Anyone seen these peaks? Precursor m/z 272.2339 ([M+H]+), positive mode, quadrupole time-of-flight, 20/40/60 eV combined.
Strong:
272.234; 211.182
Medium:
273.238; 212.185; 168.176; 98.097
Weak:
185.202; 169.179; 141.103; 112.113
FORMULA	C14H29N3O2
SMILES	CC(C)CCN1CCC(CNC(=O)NCCO)CC1
